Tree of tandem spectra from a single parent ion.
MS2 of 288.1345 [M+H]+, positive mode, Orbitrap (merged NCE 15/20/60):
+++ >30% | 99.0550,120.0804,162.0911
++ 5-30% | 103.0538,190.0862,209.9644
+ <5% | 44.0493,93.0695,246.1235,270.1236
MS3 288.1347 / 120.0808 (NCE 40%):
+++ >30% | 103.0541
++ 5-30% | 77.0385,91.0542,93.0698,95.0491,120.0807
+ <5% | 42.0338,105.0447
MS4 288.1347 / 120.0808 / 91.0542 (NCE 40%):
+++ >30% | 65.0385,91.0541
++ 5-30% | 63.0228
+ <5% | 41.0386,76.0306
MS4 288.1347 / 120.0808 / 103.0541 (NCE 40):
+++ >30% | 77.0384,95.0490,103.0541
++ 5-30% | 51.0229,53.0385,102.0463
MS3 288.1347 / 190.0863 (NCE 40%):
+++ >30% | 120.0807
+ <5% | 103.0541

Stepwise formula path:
C15H18N3O3+, minus C7H8N2O3 gives C8H10N+, minus CH3N gives C7H7+
C15H18N3O3+, minus C7H8N2O3 gives C8H10N+, minus H3N gives C8H7+
C15H18N3O3+, minus C4H6N2O gives C11H12NO2+
FORMULA: C15H17N3O3
SMILES: CC(=O)NC(Cc1ccccc1)C(=O)Nc1cc(C)on1
